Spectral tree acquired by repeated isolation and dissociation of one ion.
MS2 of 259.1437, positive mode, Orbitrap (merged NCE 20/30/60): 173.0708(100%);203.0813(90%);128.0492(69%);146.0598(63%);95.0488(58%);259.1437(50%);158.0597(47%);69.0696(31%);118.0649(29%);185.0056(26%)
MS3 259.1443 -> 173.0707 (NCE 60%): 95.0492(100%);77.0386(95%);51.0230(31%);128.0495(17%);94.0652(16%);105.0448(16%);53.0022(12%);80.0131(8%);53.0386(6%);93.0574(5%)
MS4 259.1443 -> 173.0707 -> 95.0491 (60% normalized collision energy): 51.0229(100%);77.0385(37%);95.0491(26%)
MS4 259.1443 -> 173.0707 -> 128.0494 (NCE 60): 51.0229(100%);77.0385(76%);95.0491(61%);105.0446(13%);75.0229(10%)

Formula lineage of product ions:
C15H19N2O2+ -(C5H10O)-> C10H9N2O+ -(C4H2N2)-> C6H7O+
C15H19N2O2+ -(C5H10O)-> C10H9N2O+ -(CH3NO)-> C9H6N+
Q: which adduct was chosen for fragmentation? [M+H]+. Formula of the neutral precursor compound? C15H18N2O2. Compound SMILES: C=C(C)CCNC(=O)C1CC(c2ccccc2)=NO1.
